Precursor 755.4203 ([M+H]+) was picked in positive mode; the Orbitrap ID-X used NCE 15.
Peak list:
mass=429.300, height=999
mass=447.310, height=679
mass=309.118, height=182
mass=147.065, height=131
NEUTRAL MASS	754.4140
PRECURSOR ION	C39H63O14+
FRAGMENTS	447.310 C27H43O5+, 429.300 C27H41O4+, 309.118 C12H21O9+, 147.065 C6H11O4+
FORMULA	C39H62O14
RDBE	9
CLASS	Lipids and lipid-like molecules > Steroids and steroid derivatives
GROUPS	ketone; alcohol; glycoside; steroid-type tetracycle
NAME	25(R)-3
SMILES	CC1CCC2(OC1)OC1CC3C4CC(=O)C5CC(OC6OC(CO)C(O)C(O)C6OC6OC(C)C(O)C(O)C6O)CCC5(C)C4CCC3(C)C1(O)C2C
